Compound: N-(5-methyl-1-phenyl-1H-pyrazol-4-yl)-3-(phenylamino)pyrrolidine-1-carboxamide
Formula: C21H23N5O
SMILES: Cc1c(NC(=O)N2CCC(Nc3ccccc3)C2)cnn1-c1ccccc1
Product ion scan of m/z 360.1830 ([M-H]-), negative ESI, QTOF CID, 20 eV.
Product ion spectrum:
peak 92.0516 3 [C6H6N-]
peak 159.0929 9 [C10H11N2-]
peak 161.1085 100 [C10H13N2-]
peak 360.1834 92 [C21H22N5O-]
CCS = 194.7
